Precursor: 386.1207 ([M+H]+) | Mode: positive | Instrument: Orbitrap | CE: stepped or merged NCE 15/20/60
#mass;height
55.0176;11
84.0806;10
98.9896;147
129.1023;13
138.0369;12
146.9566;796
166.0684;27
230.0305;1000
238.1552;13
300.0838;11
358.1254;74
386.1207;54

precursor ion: C16H24N3O4S2+
formula: C16H23N3O4S2
smiles: CC1(C)C(=O)NCCN1C(=O)C1CCCCN1S(=O)(=O)c1cccs1
